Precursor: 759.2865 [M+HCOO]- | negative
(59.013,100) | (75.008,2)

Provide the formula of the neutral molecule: C37H46O14. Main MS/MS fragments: 59.013 C2H3O2-. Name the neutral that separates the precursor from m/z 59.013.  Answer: C36H44O14. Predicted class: Organic acids and derivatives > Carboxylic acids and derivatives > Hexacarboxylic acids and derivatives. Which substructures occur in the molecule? ester; ketone; alcohol; benzene ring. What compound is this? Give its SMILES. CC(=O)OCC(=O)OC1C2C(OC(=O)c3ccccc3)C(C)CC2(O)C(OC(C)=O)C2(C)C3CC(C)(C)C(=O)C3CC1(OC(C)=O)C2OC(C)=O. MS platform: Orbitrap ID-X. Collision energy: 60% (normalized).
